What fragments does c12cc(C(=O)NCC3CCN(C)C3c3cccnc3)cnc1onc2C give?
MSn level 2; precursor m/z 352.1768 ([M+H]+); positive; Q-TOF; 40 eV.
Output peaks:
161.035: 100.0; 96.081: 56.8; 120.081: 46.8; 80.050: 29.0; 132.081: 22.8; 163.123: 13.5; 144.082: 12.2; 175.124: 11.4; 134.024: 10.6; 133.040: 9.1; 117.058: 7.6; 130.066: 6.8; 83.073: 4.6; 84.081: 4.3; 118.064: 4.1; 309.134: 4.1; 106.029: 3.4; 106.065: 2.8; 105.045: 2.0
